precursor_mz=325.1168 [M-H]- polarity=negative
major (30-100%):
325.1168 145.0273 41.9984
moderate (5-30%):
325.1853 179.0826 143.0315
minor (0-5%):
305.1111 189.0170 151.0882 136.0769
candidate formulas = C16H17F3N2O2 (-0.4 ppm), C10H19FN4O7 (+0.9 ppm), C17H21F2O2P (-2.0 ppm), C9H17F3N8S (-2.5 ppm), C18H21ClF2O (-2.5 ppm); 30 CHNOPSFCl formulas within 5 ppm
formula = C16H17F3N2O2
precursor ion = C16H16F3N2O2-
fragments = 179.0826 C9H11N2O2-; 145.0273 C7H4F3-; 41.9984 CNO-
smiles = O=C1CCC(NC(=O)c2cccc(C(F)F)c2F)C2(CCC2)N1
instrument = Orbitrap ID-X
collision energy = 20% (normalized)
